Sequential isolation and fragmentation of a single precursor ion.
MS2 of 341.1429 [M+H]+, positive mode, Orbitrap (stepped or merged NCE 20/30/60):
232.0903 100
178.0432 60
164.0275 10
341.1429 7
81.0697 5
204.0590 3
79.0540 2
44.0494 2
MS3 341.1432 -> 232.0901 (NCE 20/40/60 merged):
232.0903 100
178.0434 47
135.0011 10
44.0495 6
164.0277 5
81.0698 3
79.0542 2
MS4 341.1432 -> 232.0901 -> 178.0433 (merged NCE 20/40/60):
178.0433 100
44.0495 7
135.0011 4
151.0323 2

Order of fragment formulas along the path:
C18H21N4OS+ -(C6H7NO)-> C12H14N3S+ -(C4H6)-> C8H8N3S+
Question: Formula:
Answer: C18H20N4OS
Question: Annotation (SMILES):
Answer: Cc1cccc(OCC2CCCN(c3ncnc4ccsc34)C2)n1
